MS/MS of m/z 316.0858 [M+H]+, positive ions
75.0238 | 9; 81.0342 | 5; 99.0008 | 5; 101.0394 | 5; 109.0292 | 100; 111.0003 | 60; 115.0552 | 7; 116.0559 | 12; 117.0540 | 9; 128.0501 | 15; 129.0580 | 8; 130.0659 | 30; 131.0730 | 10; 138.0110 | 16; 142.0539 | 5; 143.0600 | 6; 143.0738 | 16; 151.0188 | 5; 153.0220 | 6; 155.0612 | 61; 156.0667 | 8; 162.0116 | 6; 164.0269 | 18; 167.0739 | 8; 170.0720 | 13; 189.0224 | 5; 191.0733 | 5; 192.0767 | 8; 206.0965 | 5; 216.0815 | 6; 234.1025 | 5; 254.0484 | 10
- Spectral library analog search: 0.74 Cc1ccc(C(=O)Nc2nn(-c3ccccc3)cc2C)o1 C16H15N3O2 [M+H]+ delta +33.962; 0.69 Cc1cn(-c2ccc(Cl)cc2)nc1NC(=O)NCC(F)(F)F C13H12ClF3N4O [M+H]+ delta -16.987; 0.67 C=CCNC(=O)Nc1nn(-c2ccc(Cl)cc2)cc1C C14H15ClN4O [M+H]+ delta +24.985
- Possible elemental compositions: C16H14ClN3O2 (+3.4 ppm), C22H9N3 (-3.6 ppm), C7H15F5N3O3P (+4.5 ppm), C13H18Cl2F3N (+5.3 ppm), C17H9N5O2 (+9.2 ppm); 54 CHNOPSFCl formulas within 10 ppm
- Determine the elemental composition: C16H14ClN3O2
- Major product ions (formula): 155.0612 C10H7N2+; 111.0003 C6H4Cl+; 109.0292 C6H5O2+
- Identify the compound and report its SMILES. Cc1cn(-c2ccc(Cl)cc2)nc1NC(=O)c1occc1C
- Any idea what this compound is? N-[1-(4-chlorophenyl)-4-methyl-1H-pyrazol-3-yl]-3-methylfuran-2-carboxamide
- Instrument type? Bruker timsTOF Pro 2
- Energy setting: 60 eV
